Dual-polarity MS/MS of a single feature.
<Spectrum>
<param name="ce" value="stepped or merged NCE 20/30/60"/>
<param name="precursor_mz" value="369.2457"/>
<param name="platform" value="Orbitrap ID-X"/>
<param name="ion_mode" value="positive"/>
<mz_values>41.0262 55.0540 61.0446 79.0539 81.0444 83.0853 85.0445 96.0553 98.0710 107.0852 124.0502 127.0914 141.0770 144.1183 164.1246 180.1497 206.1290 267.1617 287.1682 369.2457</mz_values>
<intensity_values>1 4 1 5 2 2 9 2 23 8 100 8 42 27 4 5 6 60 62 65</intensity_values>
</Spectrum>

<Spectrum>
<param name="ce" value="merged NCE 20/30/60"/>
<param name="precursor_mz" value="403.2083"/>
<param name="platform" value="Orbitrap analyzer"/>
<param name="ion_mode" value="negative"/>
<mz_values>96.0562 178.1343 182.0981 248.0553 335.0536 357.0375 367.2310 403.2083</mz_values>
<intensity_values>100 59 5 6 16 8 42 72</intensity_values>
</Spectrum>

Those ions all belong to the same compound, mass 368.2384 from 369.2457 as [M+H]+, 368.2389 from 403.2083 as [M+Cl]-.
Formula	C19H30F2N4O
Fragments	from the [M+H]+ precursor, 287.1682 C13H21F2N4O+; 267.1617 C13H20FN4O+; 144.1183 C8H15FN+; 141.0770 C5H9N4O+; 124.0502 C5H6N3O+
Smiles	N(C(=O)Nc1nn(C2CCCCC2)cc1C)C(C)C1CCC(F)(F)CC1
